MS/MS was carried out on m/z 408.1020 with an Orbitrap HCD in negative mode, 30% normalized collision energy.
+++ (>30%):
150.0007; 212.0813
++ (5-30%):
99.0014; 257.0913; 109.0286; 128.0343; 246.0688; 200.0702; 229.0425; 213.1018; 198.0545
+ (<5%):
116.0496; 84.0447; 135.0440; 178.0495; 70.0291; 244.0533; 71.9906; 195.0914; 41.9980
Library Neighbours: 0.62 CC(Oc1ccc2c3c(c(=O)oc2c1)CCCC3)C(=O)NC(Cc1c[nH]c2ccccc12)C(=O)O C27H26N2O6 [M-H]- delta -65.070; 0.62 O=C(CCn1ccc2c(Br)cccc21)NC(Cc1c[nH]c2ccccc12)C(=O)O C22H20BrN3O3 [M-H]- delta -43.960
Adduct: [M-H]-
Formula: C21H19N3O4S
Fragments: 229.0425 C12H9N2OS-; 109.0286 C6H5O2-; 99.0014 C3H3N2S-
